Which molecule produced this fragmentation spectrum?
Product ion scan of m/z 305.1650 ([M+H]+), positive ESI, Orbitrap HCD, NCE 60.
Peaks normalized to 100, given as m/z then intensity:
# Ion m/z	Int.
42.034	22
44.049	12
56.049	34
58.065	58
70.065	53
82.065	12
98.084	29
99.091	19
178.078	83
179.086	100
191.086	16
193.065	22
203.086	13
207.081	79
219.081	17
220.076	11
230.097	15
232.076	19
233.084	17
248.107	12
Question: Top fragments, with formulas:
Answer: 207.081 C15H11O+; 179.086 C14H11+; 178.078 C14H10+; 98.084 C5H10N2+; 70.065 C4H8N+; 58.065 C3H8N+; 56.049 C3H6N+; 42.034 C2H4N+
Question: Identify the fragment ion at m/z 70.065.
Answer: C4H8N+
Question: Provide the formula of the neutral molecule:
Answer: C20H20N2O
Question: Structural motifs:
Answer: tertiary amine; aniline nitrogen; benzene ring; piperazine
Question: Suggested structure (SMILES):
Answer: c1ccc2cc(N3CCN(C)CC3)c3ccccc3c(=O)c2c1
